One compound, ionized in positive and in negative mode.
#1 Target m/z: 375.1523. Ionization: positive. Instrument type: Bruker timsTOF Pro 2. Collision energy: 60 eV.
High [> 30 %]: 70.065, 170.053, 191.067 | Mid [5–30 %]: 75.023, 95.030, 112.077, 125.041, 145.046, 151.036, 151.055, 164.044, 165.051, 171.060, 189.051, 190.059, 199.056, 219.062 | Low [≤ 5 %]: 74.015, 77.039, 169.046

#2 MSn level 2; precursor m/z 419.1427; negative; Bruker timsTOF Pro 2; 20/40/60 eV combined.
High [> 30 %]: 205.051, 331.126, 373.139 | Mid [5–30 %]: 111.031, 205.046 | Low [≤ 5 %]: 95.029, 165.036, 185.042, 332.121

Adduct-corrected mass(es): 374.1450 from 375.1523 as [M+H]+; 374.1445 from 419.1427 as [M+HCOO]-.
1. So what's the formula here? C20H20F2N2O3
2. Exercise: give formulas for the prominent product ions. from the [M+HCOO]- precursor, 373.139 C20H19F2N2O3-; 331.126 C18H17F2N2O2-; 95.029 C6H4F-
3. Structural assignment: CC(=O)N1CCCC1C(=O)NCc1ccc(Oc2ccccc2F)c(F)c1
